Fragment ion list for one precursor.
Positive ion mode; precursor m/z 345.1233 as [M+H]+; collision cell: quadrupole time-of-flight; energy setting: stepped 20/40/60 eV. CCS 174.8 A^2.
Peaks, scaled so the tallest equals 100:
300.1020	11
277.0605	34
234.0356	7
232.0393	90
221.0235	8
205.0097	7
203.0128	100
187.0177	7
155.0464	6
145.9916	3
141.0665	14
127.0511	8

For [M+H]+ the neutral molecule weighs 345.1233 - 1.0073 = 344.1160.
Of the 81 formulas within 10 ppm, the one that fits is C13H20N4O5S (+1.7 ppm, RDBE 6).
Formulas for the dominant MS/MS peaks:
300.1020 C12H18N3O4S+, loss of formamide (or NH3 + CO) (CH3NO)
277.0605 C8H13N4O5S+, loss of C5H8
232.0393 C7H10N3O4S+, loss of C6H11NO
203.0128 C6H7N2O4S+, loss of C7H14N2O
187.0177 C6H7N2O3S+, loss of C7H14N2O2
145.9916 C4H4NO3S+, loss of C9H17N3O2
141.0665 C6H9N2O2+, loss of C7H12N2O3S
127.0511 C5H7N2O2+, loss of C8H14N2O3S
Suggested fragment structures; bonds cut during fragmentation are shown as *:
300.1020 *CN(C1CCCC1)S(=O)(=O)c1cn(C)c(=O)n(C)c1=O
277.0605 *N(CC(N)=O)S(=O)(=O)c1cn(C)c(=O)n(C)c1=O
232.0393 *CN(*)S(=O)(=O)c1cn(C)c(=O)n(C)c1=O
203.0128 *S(=O)(=O)c1cn(C)c(=O)n(C)c1=O
Record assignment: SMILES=Cn1cc(S(=O)(=O)N(CC(N)=O)C2CCCC2)c(=O)n(C)c1=O; formula=C13H20N4O5S
